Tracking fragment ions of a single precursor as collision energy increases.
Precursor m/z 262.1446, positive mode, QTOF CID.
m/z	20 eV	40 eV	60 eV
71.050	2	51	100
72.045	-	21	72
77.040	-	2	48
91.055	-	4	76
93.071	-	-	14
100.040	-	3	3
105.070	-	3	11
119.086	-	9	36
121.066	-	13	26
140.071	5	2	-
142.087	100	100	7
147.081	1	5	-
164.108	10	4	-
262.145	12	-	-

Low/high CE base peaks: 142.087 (C7H12NO2+) / 71.050 (C4H7O+).
adduct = [M+H]+
formula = C15H19NO3
smiles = Cc1ccc2c(c1)CN(C(=O)C1CCCO1)CCO2
